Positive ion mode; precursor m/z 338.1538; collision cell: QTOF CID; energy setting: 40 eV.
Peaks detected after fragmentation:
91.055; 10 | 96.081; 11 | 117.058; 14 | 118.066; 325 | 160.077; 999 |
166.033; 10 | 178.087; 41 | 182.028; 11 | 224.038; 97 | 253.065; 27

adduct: [M+H]+
formula: C16H23N3O3S
rdbe: 7
smiles: CC(=O)N1CCc2ccc(S(=O)(=O)N3CCC(N)CC3C)cc21
name: 1-{6-[(4-amino-2-methylpiperidin-1-yl)sulfonyl]-2,3-dihydro-1H-indol-1-yl}ethan-1-one
